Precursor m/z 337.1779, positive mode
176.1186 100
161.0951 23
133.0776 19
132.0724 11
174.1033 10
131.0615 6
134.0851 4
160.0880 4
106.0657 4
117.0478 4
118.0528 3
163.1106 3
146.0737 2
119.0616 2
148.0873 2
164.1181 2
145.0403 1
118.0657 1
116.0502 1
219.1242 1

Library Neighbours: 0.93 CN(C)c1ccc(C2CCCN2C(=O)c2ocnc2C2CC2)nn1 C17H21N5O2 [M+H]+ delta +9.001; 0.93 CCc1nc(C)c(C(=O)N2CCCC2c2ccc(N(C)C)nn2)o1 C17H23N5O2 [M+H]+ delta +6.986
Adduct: [M+H]+
Formula: C18H20N6O
Rdbe: 12
Smiles: Cc1cc(C(=O)N2CCCC2c2ccc(N(C)C)nn2)ncc1C#N
Instrument: Bruker timsTOF Pro 2
Collision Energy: 40 eV
Ccs: 186.3
